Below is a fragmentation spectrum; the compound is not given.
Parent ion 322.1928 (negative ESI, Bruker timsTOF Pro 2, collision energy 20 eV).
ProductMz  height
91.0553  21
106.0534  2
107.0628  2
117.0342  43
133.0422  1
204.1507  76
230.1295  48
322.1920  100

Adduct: [M-H]-
Neutral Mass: 323.1998
Neutral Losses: C7H8 (toluene) to 230.1295
Formula: C20H25N3O
Smiles: CN1CCC(Nc2ccccc2NC(=O)Cc2ccccc2)CC1
